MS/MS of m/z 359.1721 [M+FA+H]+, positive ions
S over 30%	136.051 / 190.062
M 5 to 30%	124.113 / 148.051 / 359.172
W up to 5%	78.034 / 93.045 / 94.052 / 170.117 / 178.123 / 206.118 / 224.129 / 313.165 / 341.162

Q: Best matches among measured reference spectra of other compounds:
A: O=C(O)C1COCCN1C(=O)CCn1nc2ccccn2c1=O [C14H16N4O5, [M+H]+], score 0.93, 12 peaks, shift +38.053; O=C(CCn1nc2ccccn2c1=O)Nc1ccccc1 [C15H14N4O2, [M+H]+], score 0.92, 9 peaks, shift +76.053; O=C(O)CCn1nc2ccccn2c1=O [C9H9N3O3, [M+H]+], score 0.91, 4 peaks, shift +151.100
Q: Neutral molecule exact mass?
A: 312.1586
Q: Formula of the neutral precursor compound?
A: C17H20N4O2
Q: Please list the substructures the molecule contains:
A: amide; benzene ring; pyrrolidine; pyrazole
Q: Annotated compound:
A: N-(3-methyl-1H-pyrazol-5-yl)-1-(2-phenylacetyl)pyrrolidine-2-carboxamide
Q: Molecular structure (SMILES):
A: Cc1cc(NC(=O)C2CCCN2C(=O)Cc2ccccc2)[nH]n1
Q: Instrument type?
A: Bruker timsTOF Pro 2
Q: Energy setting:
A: stepped 20/40/60 eV
Q: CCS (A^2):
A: 183.9
